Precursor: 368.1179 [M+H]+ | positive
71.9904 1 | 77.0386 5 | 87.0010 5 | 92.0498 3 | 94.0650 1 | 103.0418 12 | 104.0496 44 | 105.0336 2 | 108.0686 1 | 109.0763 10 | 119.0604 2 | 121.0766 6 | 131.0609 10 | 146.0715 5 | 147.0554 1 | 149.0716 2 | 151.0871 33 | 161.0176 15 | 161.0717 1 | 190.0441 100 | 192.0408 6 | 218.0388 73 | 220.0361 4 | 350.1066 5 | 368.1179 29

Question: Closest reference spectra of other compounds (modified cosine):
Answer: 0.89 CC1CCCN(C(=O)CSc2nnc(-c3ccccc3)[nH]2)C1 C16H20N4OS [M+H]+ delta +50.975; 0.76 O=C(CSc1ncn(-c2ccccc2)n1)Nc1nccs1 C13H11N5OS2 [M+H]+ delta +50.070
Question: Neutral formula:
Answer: C18H17N5O2S
Question: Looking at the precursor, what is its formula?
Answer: C18H18N5O2S+
Question: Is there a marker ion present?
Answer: 77.0386 = phenyl
Question: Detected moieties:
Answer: amide, thioether, benzene ring
Question: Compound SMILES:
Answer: CC(=O)Nc1ccc(NC(=O)CSc2nnc(-c3ccccc3)[nH]2)cc1
Question: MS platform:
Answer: Bruker timsTOF Pro 2
Question: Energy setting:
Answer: stepped 20/40/60 eV
Question: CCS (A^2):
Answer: 192.4
